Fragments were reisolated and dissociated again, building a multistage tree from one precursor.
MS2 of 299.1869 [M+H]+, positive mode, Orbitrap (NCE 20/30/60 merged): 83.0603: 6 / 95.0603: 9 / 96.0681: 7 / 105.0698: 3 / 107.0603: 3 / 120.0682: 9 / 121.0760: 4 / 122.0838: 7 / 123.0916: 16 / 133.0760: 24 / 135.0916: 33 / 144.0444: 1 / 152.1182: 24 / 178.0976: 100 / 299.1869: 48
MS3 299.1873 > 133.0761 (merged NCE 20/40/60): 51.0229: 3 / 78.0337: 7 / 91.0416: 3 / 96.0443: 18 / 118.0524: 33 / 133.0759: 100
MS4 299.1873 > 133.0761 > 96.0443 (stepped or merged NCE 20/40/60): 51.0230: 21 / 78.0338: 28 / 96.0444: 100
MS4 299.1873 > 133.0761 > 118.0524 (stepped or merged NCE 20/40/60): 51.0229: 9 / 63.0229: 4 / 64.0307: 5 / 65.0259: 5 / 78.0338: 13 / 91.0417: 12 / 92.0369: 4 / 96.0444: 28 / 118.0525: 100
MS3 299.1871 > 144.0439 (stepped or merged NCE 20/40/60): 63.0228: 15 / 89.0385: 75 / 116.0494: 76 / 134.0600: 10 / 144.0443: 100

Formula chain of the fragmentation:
C17H23N4O+ -(C9H14N2O)-> C8H9N2+ -(CH3)-> C7H6N2+
C17H23N4O+ -(C8H17N3)-> C9H6NO+
1. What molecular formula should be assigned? C17H22N4O
2. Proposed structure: c1cn(C)c(C2CCN(C(=O)NCCc3ccccc3)C2)n1
